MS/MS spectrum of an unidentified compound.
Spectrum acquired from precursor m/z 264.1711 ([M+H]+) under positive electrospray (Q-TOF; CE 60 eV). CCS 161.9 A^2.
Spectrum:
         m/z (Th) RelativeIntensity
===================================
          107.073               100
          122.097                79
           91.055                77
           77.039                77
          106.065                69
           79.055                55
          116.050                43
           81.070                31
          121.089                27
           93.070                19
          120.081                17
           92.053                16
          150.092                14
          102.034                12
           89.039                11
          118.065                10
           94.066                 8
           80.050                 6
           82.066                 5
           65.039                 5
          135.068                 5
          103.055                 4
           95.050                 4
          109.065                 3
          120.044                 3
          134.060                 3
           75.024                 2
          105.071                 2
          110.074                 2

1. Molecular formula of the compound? C14H21N3O2
2. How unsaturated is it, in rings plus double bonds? 6
3. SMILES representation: COc1nc(CN2CCC(C(N)=O)C2)c(C)cc1C
4. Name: 1-[(6-methoxy-3,5-dimethylpyridin-2-yl)methyl]pyrrolidine-3-carboxamide
